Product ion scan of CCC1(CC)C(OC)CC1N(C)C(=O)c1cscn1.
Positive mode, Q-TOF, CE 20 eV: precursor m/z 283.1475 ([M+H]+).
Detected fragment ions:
m/z | RA
:--- | :---
67.0545 | 0.11
71.0495 | 0.15
81.0702 | 0.07
85.0655 | 0.04
99.0810 | 0.21
109.1018 | 1.00
111.9855 | 0.06
125.0172 | 0.06
141.1281 | 0.37
143.0281 | 0.54
251.1215 | 0.10
283.1485 | 0.22
CCS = 162.7
